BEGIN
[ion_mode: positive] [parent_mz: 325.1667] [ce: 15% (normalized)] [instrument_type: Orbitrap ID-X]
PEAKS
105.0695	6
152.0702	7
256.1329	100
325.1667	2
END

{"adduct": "[M+H]+", "neutral_mass": "324.1586", "formula": "C18H20N4O2", "fragments": "256.1329 C16H18NO2+; 152.0702 C8H10NO2+; 105.0695 C8H9+", "groups": "methoxy, benzene ring", "smiles": "c1(OC)cc(CNn2cnnc2)ccc1OCCc1ccccc1"}
